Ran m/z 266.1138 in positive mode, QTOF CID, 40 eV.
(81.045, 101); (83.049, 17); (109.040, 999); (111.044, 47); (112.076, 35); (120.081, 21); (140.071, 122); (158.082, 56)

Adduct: [M+H]+
Formula: C12H15N3O4
Fragments: 158.082 C7H12NO3+; 140.071 C7H10NO2+; 112.076 C6H10NO+; 111.044 C6H7O2+; 109.040 C5H5N2O+; 81.045 C4H5N2+
Smiles: Cc1nc(C(=O)N2CC3COCC3(C(=O)O)C2)c[nH]1
